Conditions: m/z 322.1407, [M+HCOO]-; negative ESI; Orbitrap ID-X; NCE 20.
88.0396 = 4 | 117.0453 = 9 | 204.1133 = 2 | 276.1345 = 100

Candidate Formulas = C12H21F2N3S (+0.3 ppm), C14H19N3O3 (-0.5 ppm), C8H20N7O2P (+3.2 ppm), C9H19F4N3O2 (+4.2 ppm); 6 CHNOPSFCl formulas within 5 ppm
Formula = C14H19N3O3
Fragments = 276.1345 C14H18N3O3-; 117.0453 C7H5N2-
Smiles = CC(O)C(=O)NC(C)(CO)Cn1cnc2ccccc21
